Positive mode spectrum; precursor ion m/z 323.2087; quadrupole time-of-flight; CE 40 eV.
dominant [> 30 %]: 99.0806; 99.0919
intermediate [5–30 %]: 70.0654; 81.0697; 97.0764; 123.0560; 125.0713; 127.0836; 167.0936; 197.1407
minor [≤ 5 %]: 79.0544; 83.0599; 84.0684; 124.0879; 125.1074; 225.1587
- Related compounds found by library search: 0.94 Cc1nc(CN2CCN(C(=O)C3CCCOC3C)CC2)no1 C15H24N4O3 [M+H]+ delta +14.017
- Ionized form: [M+H]+
- Exact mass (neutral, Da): 322.2005
- Which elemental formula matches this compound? C16H26N4O3
- Annotated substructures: amide; tertiary amine; piperazine
- Enter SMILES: CCc1nc(CN2CCN(C(=O)C3CCCOC3C)CC2)no1
